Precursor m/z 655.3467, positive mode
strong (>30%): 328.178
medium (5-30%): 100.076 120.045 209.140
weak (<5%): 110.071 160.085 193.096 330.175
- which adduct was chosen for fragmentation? [2M+H]+
- Which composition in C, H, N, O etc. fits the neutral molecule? C17H21N5O2
- Which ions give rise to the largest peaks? 328.178 C17H22N5O2+, 209.140 C10H17N4O+, 120.045 C7H6NO+, 110.071 C5H8N3+, 100.076 C5H10NO+
- Connectivity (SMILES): COC1CC(c2nc(C3CC3)n[nH]2)N(C(=O)Cc2cccnc2)C1
- Instrument: Bruker timsTOF Pro 2
- Energy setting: stepped 20/40/60 eV
- Collision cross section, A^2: 252.9
